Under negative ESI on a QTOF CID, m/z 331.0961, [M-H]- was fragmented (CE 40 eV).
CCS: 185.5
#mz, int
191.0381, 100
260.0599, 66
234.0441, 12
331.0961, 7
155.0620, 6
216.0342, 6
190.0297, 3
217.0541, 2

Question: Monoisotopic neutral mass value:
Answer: 332.1040
Question: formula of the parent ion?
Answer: C16H16ClN4O2-
Question: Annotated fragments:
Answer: 260.0599 C13H11ClN3O-; 234.0441 C11H9ClN3O-; 216.0342 C11H7ClN3-; 191.0381 C10H8ClN2-; 155.0620 C10H7N2-
Question: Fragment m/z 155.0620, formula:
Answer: C10H7N2-
Question: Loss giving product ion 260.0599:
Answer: C3H5NO
Question: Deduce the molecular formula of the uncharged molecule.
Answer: C16H17ClN4O2
Question: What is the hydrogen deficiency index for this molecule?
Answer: 10
Question: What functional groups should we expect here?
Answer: amide, benzene ring, imidazole, aryl chloride
Question: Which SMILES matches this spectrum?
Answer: Cc1[nH]c(-c2cccc(Cl)c2)nc1C(=O)NC1CC(C(N)=O)C1
